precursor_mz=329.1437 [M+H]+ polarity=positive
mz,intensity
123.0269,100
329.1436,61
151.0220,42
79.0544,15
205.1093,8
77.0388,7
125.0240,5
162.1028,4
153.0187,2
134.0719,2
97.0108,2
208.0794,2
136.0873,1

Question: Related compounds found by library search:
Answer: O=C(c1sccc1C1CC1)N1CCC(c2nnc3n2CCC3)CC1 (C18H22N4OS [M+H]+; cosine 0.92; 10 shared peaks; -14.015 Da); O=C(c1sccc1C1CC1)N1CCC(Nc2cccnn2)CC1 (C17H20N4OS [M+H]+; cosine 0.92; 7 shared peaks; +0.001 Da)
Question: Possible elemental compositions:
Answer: C18H26Cl2O (+1.1 ppm), C17H20N4OS (+2.0 ppm), C9H24N6O3S2 (+3.9 ppm), C14H16N8O2 (-9.7 ppm); 49 CHNOPSFCl formulas within 10 ppm
Question: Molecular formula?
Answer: C17H20N4OS
Question: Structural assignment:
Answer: O=C(c1sccc1C1CC1)N1CCCN(c2cccnn2)CC1
Question: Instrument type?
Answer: Bruker timsTOF Pro 2
Question: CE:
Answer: 20/40/60 eV combined
Question: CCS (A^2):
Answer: 171.0
